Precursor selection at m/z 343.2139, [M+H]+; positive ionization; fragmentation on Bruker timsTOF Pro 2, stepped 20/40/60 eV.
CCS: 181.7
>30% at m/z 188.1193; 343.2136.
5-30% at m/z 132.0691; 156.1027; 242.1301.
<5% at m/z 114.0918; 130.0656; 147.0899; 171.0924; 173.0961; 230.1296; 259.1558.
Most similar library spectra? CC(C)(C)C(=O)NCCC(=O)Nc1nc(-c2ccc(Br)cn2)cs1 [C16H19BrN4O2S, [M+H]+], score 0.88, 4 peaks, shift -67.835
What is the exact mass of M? 342.2056
Which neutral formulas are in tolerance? C11H28ClFN8O (+2.2 ppm), C19H26N4O2 (+3.1 ppm), C11H31ClN8S (-4.3 ppm), C12H23FN10O (+7.6 ppm); 32 CHNOPSFCl formulas within 10 ppm
So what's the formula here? C19H26N4O2
What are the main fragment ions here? 242.1301 C14H16N3O+, 188.1193 C11H14N3+, 156.1027 C8H14NO2+, 132.0691 C8H8N2+, 114.0918 C6H12NO+
What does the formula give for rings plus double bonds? 9
Compound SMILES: N(CCC(=O)Nc1cccc(-n2nc(C)cc2C)c1)C(=O)C(C)(C)C
